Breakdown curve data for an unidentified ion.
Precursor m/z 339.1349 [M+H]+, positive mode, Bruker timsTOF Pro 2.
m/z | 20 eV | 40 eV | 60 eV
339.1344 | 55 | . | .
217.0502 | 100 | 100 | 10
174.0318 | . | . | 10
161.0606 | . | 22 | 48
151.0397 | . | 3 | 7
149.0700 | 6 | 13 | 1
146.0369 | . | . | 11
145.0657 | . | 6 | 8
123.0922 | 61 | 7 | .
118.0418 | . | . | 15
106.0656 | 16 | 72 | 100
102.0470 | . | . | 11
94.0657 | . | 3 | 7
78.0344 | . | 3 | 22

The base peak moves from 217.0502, C12H9O4+, at the lowest energy to 106.0656, C7H8N+, at the highest.
1. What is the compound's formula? C19H18N2O4
2. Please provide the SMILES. COc1ccc2c(CC(=O)NCCc3ccccn3)cc(=O)oc2c1
